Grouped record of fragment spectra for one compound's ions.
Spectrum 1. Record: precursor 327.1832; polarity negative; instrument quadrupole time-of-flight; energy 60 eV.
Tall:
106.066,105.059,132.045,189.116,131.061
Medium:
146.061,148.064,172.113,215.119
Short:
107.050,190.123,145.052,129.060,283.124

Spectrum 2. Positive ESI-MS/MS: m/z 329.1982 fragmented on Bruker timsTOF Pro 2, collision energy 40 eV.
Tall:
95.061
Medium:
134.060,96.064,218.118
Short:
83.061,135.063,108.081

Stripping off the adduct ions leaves 328.1905 from 327.1832 as [M-H]-, 328.1909 from 329.1982 as [M+H]+.
FORMULA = C18H24N4O2
FRAGMENTS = from the [M+H]+ precursor, 218.118 C13H16NO2+, 134.060 C8H8NO+, 95.061 C5H7N2+, 83.061 C4H7N2+
SMILES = Cc1cc(C(=O)NCc2ccnn2C)ccc1NC(=O)CC(C)C
NAME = 3-methyl-N-[(1-methyl-1H-pyrazol-5-yl)methyl]-4-(3-methylbutanamido)benzamide
